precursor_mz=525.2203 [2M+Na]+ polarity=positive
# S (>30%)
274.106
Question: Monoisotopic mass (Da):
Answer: 251.1158
Question: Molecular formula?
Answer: C13H17NO4
Question: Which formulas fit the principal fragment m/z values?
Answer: 274.106 C13H17NNaO4+
Question: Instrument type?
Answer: Bruker timsTOF Pro 2
Question: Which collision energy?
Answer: 40 eV
Question: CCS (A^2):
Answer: 273.3
